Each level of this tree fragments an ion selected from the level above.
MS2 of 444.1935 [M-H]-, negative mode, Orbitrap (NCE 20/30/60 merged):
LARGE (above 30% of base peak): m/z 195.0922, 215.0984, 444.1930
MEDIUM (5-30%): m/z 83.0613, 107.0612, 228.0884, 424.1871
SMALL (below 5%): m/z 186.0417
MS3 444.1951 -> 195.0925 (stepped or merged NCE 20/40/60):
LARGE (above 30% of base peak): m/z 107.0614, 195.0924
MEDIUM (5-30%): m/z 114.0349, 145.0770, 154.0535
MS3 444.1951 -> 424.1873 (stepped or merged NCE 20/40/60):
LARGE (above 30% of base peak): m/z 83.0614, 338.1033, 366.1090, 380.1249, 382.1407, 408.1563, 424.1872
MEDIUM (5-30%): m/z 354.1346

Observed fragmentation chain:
C24H23FN7O- -(C11H12FN5O)-> C13H11N2-
C24H23FN7O- -(FH)-> C24H22N7O-
- Formula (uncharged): C24H24FN7O
- In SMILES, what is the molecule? Cc1cc(F)c(C(=O)Nc2cccc(-c3nncn3C(C)C)n2)cc1-n1cnc(C2CC2)c1
- What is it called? Selonsertib
